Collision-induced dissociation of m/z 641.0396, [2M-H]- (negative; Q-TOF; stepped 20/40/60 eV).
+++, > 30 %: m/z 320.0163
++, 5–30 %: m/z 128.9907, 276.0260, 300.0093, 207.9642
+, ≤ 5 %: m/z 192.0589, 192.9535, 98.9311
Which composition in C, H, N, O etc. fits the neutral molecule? C12H13ClFNO4S
Total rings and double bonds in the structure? 6
Compound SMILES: O=C(O)C1CCN(S(=O)(=O)c2c(F)cccc2Cl)CC1
Best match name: 1-(2-chloro-6-fluorobenzenesulfonyl)piperidine-4-carboxylic acid
